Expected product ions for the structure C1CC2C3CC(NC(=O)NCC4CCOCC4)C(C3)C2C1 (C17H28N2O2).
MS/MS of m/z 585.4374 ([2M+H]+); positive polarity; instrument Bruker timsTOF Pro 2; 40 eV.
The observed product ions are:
mz,intensity
99.081,22
116.108,71
135.118,3
152.144,10
159.113,2
293.223,100
Ion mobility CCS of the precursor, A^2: 257.5
